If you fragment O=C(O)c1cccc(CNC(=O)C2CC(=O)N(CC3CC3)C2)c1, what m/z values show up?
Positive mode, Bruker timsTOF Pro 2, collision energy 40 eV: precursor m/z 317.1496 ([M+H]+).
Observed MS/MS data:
peak_mz: 82.066 84.044 84.081 107.051 117.071 119.050 133.065 134.060 135.045 145.065 160.076 171.082 172.075 188.071 216.066 228.069 245.093 257.094 263.103 299.138
I: 66 44 117 124 224 448 97 116 999 85 99 88 84 141 226 35 680 47 49 97
label: [C5H8N+] [C4H6NO+] [C5H10N+] [C7H7O+] - [C8H7O+] - [C8H8NO+] [C8H7O2+] [C10H9O+] [C10H10NO+] - [C11H10NO+] [C11H10NO2+] [C12H10NO3+] - [C13H13N2O3+] [C14H13N2O3+] [C13H15N2O4+] [C17H19N2O3+]
Ion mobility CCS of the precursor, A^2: 169.4
